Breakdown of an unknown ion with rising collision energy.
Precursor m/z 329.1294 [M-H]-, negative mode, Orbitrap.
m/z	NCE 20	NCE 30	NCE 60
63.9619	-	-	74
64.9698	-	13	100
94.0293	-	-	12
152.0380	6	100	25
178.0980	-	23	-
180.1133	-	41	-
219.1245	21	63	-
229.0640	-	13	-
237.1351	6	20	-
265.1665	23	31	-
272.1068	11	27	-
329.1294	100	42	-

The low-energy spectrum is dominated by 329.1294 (C13H21N4O4S-), the high-energy spectrum by 64.9698 (HO2S-).
Question: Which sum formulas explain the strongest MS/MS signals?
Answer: 272.1068 C11H18N3O3S-, 229.0640 C9H13N2O3S-, 180.1133 C9H14N3O-, 178.0980 C9H12N3O-, 152.0380 C4H10NO3S-, 64.9698 HO2S-, 63.9619 O2S-
Question: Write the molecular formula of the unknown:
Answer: C13H22N4O4S
Question: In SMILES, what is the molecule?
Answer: CCOCCNS(=O)(=O)c1cccc(N(C)CC(=O)NC)n1
